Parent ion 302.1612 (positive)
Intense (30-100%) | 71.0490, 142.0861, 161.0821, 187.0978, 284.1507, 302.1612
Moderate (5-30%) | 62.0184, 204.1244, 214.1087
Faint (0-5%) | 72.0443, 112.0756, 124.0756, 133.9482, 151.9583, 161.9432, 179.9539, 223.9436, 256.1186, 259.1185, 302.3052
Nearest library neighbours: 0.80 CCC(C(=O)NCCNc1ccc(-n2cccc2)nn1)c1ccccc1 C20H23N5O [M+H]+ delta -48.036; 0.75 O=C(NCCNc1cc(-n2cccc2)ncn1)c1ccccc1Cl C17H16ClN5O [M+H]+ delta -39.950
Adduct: [M+H]+
Neutral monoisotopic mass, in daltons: 301.1539
Formula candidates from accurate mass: C15H19N5O2 (+0.2 ppm), C15H27NOS2 (+1.7 ppm), C12H23ClF3N3 (+2.2 ppm), C12H20FN5O3 (-3.6 ppm), C14H23NO6 (+4.6 ppm); 11 CHNOPSFCl formulas within 5 ppm
What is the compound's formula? C15H19N5O2
Fragment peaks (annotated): 284.1507 C15H18N5O+; 187.0978 C10H11N4+; 142.0861 C7H12NO2+
Propose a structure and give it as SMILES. O=C(NCCNc1cc(-n2cccc2)ncn1)C1CCCO1
Instrument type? Orbitrap ID-X
Collision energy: NCE 30%
